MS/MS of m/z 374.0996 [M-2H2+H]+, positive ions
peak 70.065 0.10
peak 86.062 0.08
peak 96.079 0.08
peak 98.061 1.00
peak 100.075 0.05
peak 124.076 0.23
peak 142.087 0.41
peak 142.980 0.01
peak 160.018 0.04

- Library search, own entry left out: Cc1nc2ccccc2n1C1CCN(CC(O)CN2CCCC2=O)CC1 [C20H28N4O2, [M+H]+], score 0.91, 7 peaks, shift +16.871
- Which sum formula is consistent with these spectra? C18H23N3O2S2
- Deduce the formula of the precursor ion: C18H20N3O2S2+
- Key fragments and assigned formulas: 142.087 C7H12NO2+; 124.076 C7H10NO+; 98.061 C5H8NO+; 86.062 C4H8NO+; 70.065 C4H8N+
- Structural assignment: N1(CC(O)CN2CCc3sc(-c4csc(C)n4)cc3C2)CCCC1=O
- What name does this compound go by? 1-{2-hydroxy-3-[2-(2-methyl-1,3-thiazol-4-yl)-4H,5H,6H,7H-thieno[3,2-c]pyridin-5-yl]propyl}pyrrolidin-2-one
- MS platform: Bruker timsTOF Pro 2
- Energy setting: 60 eV
- CCS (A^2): 192.1
